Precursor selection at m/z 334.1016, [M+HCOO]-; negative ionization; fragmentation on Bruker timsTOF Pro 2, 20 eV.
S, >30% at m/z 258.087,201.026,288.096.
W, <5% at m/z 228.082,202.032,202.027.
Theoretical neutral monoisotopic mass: 289.1038
Deduce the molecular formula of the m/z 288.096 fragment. C12H13F3N3O2-
Neutral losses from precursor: CH2O2 (formic acid from the adduct) to 288.096
What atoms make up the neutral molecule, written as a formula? C12H14F3N3O2
Substructures: alcohol, urea, pyridine, trifluoromethyl
Structure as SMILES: O=C(NCc1cccc(C(F)(F)F)n1)NC1CC1CO
Structure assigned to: 3-[(1R,2R)-2-(hydroxymethyl)cyclopropyl]-1-{[6-(trifluoromethyl)pyridin-2-yl]methyl}urea
